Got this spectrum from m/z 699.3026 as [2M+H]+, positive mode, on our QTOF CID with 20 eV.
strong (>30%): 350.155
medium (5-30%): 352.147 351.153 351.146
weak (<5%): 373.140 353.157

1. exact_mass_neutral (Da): 349.1460
2. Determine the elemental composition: C17H23N3O3S
